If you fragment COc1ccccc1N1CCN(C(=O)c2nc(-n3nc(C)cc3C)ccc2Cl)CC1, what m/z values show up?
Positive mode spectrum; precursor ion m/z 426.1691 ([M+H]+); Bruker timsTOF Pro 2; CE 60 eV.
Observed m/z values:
Dominant [> 30 %] at m/z 171.080.
Intermediate [5–30 %] at m/z 120.045 [C7H6NO+], 170.072 [C10H8N3+], 206.048 [C10H9ClN3+], 233.058 [C11H10ClN4+].
Minor [≤ 5 %] at m/z 150.092 [C9H12NO+].
Ion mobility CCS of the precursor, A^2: 192.0
